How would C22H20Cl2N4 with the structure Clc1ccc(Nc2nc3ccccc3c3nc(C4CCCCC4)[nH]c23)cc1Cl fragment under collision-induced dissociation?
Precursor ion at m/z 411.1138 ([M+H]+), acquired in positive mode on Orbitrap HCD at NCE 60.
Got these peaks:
411.1142 999 C22H21Cl2N4+
375.1379 313 C22H20ClN4+
329.0359 754 C16H11Cl2N4+
321.0903 213 C18H14ClN4+
293.0594 454 C16H10ClN4+
195.0790 247 C12H9N3+
182.0709 193 C11H8N3+
55.0540 435 C4H7+
